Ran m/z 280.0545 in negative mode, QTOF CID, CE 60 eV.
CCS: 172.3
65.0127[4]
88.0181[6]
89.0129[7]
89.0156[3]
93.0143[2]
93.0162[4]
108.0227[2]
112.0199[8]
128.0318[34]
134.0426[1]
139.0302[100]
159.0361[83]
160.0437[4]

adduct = [M-H]-
formula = C12H9F2N3O3
precursor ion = C12H8F2N3O3-
fragments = 159.0361 C9H4FN2-; 139.0302 C9H3N2-; 65.0127 C3HN2-
smiles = O=C(O)CNC(=O)c1ccn(-c2c(F)cccc2F)n1
name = 2-{[1-(2,6-difluorophenyl)-1H-pyrazol-3-yl]formamido}acetic acid
